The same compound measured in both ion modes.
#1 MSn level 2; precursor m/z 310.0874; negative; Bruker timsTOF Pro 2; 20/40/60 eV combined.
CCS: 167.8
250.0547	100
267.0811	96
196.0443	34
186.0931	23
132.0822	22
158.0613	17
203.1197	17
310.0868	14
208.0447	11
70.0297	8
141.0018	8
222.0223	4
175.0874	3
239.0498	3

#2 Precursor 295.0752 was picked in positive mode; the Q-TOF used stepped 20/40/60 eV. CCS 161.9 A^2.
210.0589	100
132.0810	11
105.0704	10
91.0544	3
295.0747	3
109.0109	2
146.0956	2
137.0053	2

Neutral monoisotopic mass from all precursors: 311.0947 from 310.0874 as [M-H]-; 311.0945 from 295.0752 as [M+H-NH3]+.
Which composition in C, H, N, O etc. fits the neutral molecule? C13H17N3O4S
Top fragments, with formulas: from the [M-H]- precursor, 267.0811 C12H15N2O3S-; 250.0547 C12H12NO3S-; 196.0443 C9H10NO2S-; 186.0931 C12H12NO-; 132.0822 C9H10N-
Identify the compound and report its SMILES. NC(=O)NC(=O)CCN1CCS(=O)(=O)c2ccccc2C1
Structure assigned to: [3-(1,1-dioxo-2,3,4,5-tetrahydro-1lambda6,4-benzothiazepin-4-yl)propanoyl]urea
